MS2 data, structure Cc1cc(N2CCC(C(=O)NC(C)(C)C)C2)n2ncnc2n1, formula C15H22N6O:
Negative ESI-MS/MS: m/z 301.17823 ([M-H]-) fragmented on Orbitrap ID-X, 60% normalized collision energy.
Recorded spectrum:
83.03558|0.260, 140.10721|0.721, 148.06190|1.000
